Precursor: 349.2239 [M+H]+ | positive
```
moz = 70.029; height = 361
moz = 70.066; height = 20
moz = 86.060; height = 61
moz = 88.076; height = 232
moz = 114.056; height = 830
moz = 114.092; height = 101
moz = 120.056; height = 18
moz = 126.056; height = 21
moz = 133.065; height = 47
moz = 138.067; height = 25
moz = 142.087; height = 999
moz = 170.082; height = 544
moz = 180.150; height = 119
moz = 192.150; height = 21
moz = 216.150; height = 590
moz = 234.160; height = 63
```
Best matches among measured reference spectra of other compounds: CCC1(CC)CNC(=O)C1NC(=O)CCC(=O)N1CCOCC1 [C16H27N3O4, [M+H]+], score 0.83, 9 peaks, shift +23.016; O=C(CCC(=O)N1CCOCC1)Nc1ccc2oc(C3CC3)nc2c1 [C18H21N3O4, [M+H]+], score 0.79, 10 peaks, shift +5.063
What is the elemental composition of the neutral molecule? C18H28N4O3
Structure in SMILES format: O=C(CCC(=O)N1CCOCC1)Nc1cc(CC2CCCCC2)n[nH]1
Which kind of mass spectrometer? Bruker timsTOF Pro 2
CE: 60 eV
Collision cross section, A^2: 196.4
